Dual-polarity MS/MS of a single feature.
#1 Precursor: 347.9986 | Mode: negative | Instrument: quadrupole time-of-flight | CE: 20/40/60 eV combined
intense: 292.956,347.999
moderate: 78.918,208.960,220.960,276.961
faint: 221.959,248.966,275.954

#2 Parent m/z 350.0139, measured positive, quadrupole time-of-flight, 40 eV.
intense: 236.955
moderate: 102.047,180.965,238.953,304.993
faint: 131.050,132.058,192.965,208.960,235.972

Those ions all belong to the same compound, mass 349.0059 from 347.9986 as [M-H]-; 349.0066 from 350.0139 as [M+H]+.
Formula: C14H12BrN3O3
Fragments: from the [M-H]- precursor, 220.960 C10H6BrO-; 208.960 C9H6BrO-; 78.918 Br-
Smiles: CCc1nonc1NC(=O)c1oc2ccc(Br)cc2c1C
